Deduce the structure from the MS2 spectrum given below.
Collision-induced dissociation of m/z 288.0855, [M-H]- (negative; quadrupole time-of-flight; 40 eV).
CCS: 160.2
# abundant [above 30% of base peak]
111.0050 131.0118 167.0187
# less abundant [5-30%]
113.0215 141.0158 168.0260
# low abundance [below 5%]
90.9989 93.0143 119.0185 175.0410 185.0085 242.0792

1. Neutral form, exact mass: 289.0926
2. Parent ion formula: C13H13F3NO3-
3. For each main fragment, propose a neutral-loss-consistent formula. 167.0187 C8H3F2NO-, 141.0158 C7H3F2O-, 131.0118 C6H2F3-, 111.0050 C6HF2-, 93.0143 C6H2F-
4. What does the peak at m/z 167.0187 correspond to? C8H3F2NO-
5. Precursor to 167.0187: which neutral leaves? C5H10FO2
6. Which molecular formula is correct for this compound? C13H14F3NO3
7. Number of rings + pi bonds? 6
8. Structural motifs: carboxylic acid; amide; benzene ring; aryl fluoride
9. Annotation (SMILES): CCC(C)N(CC(=O)O)C(=O)c1ccc(F)c(F)c1F
